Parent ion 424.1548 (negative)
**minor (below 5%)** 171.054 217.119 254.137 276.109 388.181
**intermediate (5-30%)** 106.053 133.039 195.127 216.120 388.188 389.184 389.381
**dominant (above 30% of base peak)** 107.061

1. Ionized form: [M+Cl]-
2. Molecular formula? C22H23N5O2
3. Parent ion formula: C22H23ClN5O2-
4. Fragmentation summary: 133.039 C7H5N2O-; 107.061 C6H7N2-; 106.053 C6H6N2-
5. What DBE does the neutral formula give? 14
6. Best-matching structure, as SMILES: CC1C(NC(=O)C2CC2c2c[nH]cn2)CCN1C(=O)c1cncc2ccccc12
7. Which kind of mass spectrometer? Bruker timsTOF Pro 2
8. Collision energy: 40 eV
9. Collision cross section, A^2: 213.1
